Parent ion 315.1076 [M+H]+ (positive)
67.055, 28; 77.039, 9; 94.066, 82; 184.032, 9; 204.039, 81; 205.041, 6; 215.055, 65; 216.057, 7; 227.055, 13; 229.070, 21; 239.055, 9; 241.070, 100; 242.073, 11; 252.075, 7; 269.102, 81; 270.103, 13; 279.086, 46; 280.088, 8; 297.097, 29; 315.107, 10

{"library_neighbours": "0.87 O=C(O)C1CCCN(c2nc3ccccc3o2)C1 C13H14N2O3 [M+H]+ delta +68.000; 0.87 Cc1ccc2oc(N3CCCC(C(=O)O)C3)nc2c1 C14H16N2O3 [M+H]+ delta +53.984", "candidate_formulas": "C12H20F2O5S (+1.2 ppm), C13H13F3N4O2 (+4.0 ppm), C16H10N8 (-8.0 ppm); 53 CHNOPSFCl formulas within 10 ppm", "formula": "C13H13F3N4O2", "precursor_ion": "C13H14F3N4O2+", "smiles": "O=C(O)C1CCCN(c2nccn3nc(C(F)(F)F)cc23)C1", "name": "(3R)-1-[2-(trifluoromethyl)pyrazolo[1,5-a]pyrazin-4-yl]piperidine-3-carboxylic acid", "instrument": "Bruker timsTOF Pro 2", "collision_energy": "40 eV", "ccs": "166.0"}
